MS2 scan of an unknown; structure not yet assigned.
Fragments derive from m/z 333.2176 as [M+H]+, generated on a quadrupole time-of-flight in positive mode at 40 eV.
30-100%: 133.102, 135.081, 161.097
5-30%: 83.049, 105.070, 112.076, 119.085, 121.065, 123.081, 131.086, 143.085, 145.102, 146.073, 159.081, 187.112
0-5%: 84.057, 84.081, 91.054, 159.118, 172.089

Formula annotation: C19H28N2O3
Can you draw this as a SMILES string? Cc1ccc(CNC(=O)N(C)C2CCC2)c(OCC2CCCO2)c1
